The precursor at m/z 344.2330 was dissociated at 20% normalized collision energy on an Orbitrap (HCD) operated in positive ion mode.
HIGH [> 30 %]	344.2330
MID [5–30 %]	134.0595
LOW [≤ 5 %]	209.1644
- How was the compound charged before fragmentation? [M+H]+
- Empirical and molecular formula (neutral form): C20H29N3O2
- What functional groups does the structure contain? amide, pyridine, piperidine
- Putative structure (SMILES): Cc1ccc(C(=O)N2CCC(C(=O)N3CCC(C)CC3)CC2)c(C)n1
